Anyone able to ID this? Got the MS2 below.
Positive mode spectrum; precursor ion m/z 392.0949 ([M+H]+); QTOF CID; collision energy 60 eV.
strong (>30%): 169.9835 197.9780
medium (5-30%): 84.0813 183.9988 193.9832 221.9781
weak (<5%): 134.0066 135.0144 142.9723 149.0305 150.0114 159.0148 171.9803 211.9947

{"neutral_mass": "391.0870", "precursor_ion": "C17H19ClN5O2S+", "formula": "C17H18ClN5O2S", "groups": "amide; lactam; thioether; benzene ring; piperidine; aryl chloride", "smiles": "O=C1Nc2cc(Cl)ccc2SC1CC(=O)N1CCC(n2cncn2)CC1", "name": "6-chloro-2-{2-oxo-2-[4-(1H-1,2,4-triazol-1-yl)piperidin-1-yl]ethyl}-3,4-dihydro-2H-1,4-benzothiazin-3-one"}
